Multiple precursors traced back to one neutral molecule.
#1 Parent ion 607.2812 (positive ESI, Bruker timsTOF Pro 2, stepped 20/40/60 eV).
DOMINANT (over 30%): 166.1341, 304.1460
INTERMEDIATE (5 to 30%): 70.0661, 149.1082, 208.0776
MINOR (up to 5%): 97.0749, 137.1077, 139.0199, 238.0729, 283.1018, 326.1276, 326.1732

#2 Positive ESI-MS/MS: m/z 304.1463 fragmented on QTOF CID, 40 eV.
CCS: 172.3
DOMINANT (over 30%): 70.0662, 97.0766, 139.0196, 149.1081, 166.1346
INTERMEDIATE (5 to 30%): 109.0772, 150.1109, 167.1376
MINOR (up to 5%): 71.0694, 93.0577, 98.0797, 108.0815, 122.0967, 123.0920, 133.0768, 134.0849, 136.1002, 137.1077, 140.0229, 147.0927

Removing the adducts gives 303.1370 from 607.2812 as [2M+H]+; 303.1390 from 304.1463 as [M+H]+.
Formula	C16H18FN3O2
Fragments	from the [M+H]+ precursor, 139.0196 C7H4FO2+; 137.1077 C8H13N2+; 97.0766 C5H9N2+; 70.0662 C4H8N+
Smiles	C1CC(c2cnn(C)c2C)N(C(=O)c2c(O)cccc2F)C1
